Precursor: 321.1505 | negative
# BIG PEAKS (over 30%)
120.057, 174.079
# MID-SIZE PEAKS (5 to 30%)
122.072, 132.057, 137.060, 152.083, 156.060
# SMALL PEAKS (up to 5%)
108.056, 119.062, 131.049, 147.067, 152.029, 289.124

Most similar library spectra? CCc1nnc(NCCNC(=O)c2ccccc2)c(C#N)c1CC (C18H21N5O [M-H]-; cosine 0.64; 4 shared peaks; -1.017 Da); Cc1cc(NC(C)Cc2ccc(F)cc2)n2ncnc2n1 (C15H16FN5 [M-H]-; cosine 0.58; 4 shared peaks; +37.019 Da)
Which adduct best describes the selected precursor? [M-H]-
Which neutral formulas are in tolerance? C15H28Cl2N2O (-0.3 ppm), C14H22N6OS (+0.6 ppm), C13H24ClFN4O2 (+1.8 ppm), C10H22N6O6 (-7.2 ppm); 35 CHNOPSFCl formulas within 10 ppm
Chemical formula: C14H22N6OS
Formula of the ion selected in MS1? C14H21N6OS-
Annotation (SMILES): COC1CC(c2nc(C)n[nH]2)N(c2nc(C(C)(C)C)ns2)C1
What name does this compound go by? 3-tert-butyl-5-[(2S,4R)-4-methoxy-2-(3-methyl-1H-1,2,4-triazol-5-yl)pyrrolidin-1-yl]-1,2,4-thiadiazole
Instrument: Bruker timsTOF Pro 2
Which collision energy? 40 eV
CCS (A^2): 184.4
